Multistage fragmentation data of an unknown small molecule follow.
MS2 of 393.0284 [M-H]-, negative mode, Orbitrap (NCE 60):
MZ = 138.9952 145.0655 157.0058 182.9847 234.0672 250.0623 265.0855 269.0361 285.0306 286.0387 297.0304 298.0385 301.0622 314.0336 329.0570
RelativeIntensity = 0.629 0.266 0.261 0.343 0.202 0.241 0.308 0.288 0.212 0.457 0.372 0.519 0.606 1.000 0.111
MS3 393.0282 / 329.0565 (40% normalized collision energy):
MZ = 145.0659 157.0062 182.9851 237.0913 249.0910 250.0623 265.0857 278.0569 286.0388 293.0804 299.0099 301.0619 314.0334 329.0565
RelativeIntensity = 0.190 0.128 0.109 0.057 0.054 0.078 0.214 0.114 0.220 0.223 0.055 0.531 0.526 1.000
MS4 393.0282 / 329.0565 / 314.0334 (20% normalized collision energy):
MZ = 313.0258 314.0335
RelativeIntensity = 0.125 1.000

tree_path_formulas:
C19H15Cl2O5-, minus CHClO gives C18H14ClO4-, minus CH3 gives C17H11ClO4-
Formula	C19H16Cl2O5
Class	Phenylpropanoids and polyketides > Depsides and depsidones
Smiles	CC=C(C)c1c(Cl)c(O)c(C)c2c1Oc1cc(O)c(Cl)c(C)c1C(=O)O2
Name	Ustin II
